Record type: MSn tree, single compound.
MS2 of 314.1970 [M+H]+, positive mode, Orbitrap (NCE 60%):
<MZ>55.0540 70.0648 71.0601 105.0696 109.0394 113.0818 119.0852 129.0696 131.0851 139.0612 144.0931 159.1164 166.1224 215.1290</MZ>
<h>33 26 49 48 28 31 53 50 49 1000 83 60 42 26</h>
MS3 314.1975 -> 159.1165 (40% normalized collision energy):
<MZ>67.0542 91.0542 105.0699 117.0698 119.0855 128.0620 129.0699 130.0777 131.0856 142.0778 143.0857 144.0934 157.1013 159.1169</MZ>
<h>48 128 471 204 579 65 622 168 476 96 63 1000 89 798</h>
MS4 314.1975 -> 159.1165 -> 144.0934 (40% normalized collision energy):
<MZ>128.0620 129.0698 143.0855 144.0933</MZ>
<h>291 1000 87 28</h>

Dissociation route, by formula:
C17H24N5O+ -(C5H9N5O)-> C12H15+ -(CH3)-> C11H12+
1. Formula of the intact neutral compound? C17H23N5O
2. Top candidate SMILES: Cc1ccc(C2CCN(C(=O)Nc3nc(C)n(C)n3)C2)c(C)c1
3. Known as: N-(1,5-dimethyl-1H-1,2,4-triazol-3-yl)-3-(2,4-dimethylphenyl)pyrrolidine-1-carboxamide
